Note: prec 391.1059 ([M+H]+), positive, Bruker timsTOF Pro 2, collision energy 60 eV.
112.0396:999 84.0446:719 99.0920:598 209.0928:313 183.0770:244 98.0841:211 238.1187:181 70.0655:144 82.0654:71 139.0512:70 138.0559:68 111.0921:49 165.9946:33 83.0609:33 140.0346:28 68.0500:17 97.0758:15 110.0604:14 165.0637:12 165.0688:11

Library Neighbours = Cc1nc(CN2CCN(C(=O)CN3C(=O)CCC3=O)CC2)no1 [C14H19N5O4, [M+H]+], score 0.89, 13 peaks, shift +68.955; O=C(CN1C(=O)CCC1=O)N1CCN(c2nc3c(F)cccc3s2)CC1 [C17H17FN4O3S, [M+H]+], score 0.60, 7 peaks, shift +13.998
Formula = C15H17F3N4O3S
Fragments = 209.0928 C10H13N2O3+; 183.0770 C8H11N2O3+; 112.0396 C5H6NO2+; 99.0920 C5H11N2+; 84.0446 C4H6NO+
Smiles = O=C(CN1C(=O)CCC1=O)N1CCN(Cc2nc(C(F)(F)F)cs2)CC1
